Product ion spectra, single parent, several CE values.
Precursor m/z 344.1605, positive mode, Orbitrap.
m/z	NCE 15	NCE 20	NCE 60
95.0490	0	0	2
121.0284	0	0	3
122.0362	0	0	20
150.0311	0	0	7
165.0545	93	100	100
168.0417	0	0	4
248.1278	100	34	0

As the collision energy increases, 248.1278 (C14H18NO3+) gives way to 165.0545 (C9H9O3+) as the dominant ion.
1. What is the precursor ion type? [M+H]+
2. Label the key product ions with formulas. 248.1278 C14H18NO3+, 165.0545 C9H9O3+, 122.0362 C7H6O2+
3. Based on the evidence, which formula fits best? C18H21N3O4
4. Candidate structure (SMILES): O=C(c1cccc(OC)c1OC)N1CCCC(Oc2cccnn2)C1
